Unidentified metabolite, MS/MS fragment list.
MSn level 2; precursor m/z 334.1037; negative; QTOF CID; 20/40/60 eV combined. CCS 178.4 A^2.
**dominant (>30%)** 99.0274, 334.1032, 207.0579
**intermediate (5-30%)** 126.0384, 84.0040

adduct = [M-H]-
formula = C16H18FN3O2S
smiles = CC(C)c1ncsc1C(=O)NCCNC(=O)c1ccc(F)cc1
